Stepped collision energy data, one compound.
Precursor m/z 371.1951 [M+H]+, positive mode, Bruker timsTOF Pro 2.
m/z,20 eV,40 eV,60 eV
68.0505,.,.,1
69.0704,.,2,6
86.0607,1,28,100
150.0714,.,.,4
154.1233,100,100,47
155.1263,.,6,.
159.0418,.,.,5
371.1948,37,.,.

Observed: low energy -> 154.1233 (C9H16NO+) base peak; high energy -> 86.0607 (C4H8NO+) base peak.
Fragments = 154.1233 C9H16NO+; 86.0607 C4H8NO+
Formula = C19H25F3N2O2
Smiles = c1cccc(C(F)(F)F)c1CN(C)C(=O)C1COCCN1CC1CCC1
